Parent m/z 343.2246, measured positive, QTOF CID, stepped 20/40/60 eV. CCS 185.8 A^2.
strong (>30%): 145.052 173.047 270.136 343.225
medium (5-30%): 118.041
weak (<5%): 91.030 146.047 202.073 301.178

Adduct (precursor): [M+H]+
Which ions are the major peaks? 270.136 C14H16N5O+, 173.047 C8H5N4O+, 145.052 C7H5N4+
What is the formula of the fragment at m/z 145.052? C7H5N4+
Product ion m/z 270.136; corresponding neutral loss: C4H11N
Identify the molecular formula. C18H26N6O
Substructures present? amide, tertiary amine, pyridine, piperidine
SMILES: CC(C)N(C)CC1CCN(C(=O)c2ccnc(-n3cncn3)c2)CC1
Which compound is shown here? methyl(propan-2-yl)({1-[2-(1H-1,2,4-triazol-1-yl)pyridine-4-carbonyl]piperidin-4-yl}methyl)amine
